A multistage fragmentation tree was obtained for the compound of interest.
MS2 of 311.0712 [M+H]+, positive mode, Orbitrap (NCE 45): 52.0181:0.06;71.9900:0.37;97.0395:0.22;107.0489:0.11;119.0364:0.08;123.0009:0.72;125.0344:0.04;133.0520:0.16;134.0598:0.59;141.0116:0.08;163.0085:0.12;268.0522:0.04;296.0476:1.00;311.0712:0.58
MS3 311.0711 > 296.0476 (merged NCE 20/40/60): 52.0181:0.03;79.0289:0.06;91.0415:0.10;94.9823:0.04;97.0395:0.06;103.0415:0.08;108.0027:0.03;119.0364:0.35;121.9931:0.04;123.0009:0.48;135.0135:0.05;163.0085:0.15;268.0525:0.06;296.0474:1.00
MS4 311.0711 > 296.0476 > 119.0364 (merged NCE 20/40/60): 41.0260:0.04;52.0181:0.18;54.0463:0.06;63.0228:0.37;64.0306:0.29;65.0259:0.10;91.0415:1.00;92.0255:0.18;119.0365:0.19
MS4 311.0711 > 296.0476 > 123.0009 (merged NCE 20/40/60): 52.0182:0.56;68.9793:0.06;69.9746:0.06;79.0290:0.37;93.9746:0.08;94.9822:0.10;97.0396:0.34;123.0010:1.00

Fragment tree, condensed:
C14H11N6OS+ -(CH3)-> C13H8N6OS+
- Anyone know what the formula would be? C14H10N6OS
- What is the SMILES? COc1ccccc1-c1nnc2sc(-c3cnccn3)nn12
